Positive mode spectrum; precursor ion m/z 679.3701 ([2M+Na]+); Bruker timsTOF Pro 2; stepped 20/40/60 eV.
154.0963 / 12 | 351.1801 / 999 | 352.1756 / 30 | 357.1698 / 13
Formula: C18H24N4O2
Rdbe: 9
Smiles: COc1cc(CN2CCC3C(C2)NC(=O)N3C(C)C)ccc1C#N
